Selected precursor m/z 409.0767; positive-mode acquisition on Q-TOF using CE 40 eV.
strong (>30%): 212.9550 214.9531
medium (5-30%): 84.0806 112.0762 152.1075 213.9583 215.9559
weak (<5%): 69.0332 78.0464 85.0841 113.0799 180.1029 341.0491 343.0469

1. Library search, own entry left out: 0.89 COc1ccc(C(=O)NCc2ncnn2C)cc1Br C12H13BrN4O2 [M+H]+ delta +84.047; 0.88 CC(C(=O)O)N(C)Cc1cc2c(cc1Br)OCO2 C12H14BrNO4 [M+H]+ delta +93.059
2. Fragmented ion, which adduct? [M+H]+
3. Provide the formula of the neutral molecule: C18H21BrN2O4
4. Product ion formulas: 341.0491 C14H18BrN2O3+; 212.9550 C8H6BrO2+; 180.1029 C10H14NO2+; 152.1075 C9H14NO+; 112.0762 C6H10NO+; 84.0806 C5H10N+
5. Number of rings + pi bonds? 9
6. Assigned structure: Brc1cc(CNC(=O)C2CCCN(C(=O)C3CC3)C2)cc2c1OCO2
